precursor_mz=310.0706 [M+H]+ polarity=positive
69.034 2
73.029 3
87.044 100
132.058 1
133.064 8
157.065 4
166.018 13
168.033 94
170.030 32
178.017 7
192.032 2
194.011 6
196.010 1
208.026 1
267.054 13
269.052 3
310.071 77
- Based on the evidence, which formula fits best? C12H12ClN5O3
- Any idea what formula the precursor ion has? C12H13ClN5O3+
- What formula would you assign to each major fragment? 87.044 C4H7O2+; 73.029 C3H5O2+
- What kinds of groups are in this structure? amide, benzene ring, aryl chloride
- Best-matching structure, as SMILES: O=C(Nc1cc(-n2cnnn2)ccc1Cl)C1COCCO1
- Which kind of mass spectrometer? Bruker timsTOF Pro 2
- Which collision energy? 20 eV
- CCS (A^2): 176.5
